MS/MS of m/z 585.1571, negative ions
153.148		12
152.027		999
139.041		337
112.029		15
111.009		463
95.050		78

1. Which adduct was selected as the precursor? [2M-H]-
2. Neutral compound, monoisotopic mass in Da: 293.0819
3. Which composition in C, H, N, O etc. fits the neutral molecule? C15H16ClNO3
4. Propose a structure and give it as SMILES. C(=O)(CC1(C(=O)O)CCC1)N1CCc2ccc(Cl)cc21
5. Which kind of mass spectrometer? Bruker timsTOF Pro 2
6. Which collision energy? 60 eV
7. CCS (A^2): 227.5
